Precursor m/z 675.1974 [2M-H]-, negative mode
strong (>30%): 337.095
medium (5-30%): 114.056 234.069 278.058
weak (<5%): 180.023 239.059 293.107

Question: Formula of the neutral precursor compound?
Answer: C16H19ClN2O4
Question: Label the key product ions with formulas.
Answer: 337.095 C16H18ClN2O4-; 278.058 C14H13ClNO3-; 234.069 C13H13ClNO-
Question: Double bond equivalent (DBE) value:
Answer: 8
Question: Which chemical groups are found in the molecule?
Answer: carboxylic acid, amide, benzene ring, pyrrolidine, aryl chloride
Question: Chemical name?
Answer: 1-[3-(4-chlorophenyl)-3-acetamidopropanoyl]pyrrolidine-3-carboxylic acid
Question: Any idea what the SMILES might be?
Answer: CC(=O)NC(CC(=O)N1CCC(C(=O)O)C1)c1ccc(Cl)cc1
Question: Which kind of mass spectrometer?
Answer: Bruker timsTOF Pro 2
Question: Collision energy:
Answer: stepped 20/40/60 eV
Question: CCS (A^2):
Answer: 251.9
